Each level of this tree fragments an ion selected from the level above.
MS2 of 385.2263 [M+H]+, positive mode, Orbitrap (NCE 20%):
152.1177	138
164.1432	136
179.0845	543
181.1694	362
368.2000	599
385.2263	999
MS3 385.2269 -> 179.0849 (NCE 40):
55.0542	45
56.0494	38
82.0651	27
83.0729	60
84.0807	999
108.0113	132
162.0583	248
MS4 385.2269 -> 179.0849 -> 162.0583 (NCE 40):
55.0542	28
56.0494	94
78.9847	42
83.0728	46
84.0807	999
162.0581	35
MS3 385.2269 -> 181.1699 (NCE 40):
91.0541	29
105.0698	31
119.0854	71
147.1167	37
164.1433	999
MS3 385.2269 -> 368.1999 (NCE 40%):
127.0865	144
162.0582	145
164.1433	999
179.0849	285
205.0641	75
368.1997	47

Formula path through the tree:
C18H33N4O3S+ -(C12H18N2O)-> C6H15N2O2S+ -(H3N)-> C6H12NO2S+
C18H33N4O3S+ -(C7H12N2O3S)-> C11H21N2+
C18H33N4O3S+ -(H3N)-> C18H30N3O3S+
1. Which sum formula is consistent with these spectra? C18H32N4O3S
2. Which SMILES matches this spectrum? CS(=O)(=O)N1CCCC1CNC(=O)NCC1(N)C2CC3CC(C2)CC1C3
